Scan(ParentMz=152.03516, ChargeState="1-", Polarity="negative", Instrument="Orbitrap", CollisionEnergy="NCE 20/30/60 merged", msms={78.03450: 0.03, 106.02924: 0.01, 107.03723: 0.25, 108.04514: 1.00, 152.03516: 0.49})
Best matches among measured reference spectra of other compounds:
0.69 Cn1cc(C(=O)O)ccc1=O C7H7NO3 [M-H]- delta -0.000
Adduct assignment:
[M-H]-
Deduce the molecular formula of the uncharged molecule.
C7H7NO3
Formula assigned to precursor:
C7H6NO3-
Key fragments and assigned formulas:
108.04514 C6H6NO-; 107.03723 C6H5NO-; 78.03450 C5H4N-
What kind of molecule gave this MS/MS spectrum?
Benzoic acids and derivatives
What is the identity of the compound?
5-Aminosalicylic acid
Structure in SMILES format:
Nc1ccc(O)c(C(=O)O)c1
